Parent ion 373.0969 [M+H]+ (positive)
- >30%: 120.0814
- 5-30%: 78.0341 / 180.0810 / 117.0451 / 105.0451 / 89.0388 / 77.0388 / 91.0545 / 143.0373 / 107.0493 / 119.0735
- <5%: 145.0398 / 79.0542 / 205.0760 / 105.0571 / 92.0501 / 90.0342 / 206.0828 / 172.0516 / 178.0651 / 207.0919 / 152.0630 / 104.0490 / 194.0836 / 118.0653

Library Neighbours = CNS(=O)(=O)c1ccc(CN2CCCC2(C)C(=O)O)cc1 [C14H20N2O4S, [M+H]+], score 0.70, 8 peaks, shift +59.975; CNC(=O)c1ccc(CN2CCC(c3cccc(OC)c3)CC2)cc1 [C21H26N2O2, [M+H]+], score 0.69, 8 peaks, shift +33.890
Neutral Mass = 372.0892
Formula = C17H16N4O4S
Diagnostic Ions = 91.0545 = benzyl/tropylium; 77.0388 = phenyl
Smiles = CNS(=O)(=O)c1ccc(CNC(=O)c2cc(-c3ccccn3)no2)cc1
Instrument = Bruker timsTOF Pro 2
Collision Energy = 60 eV
Ccs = 176.0
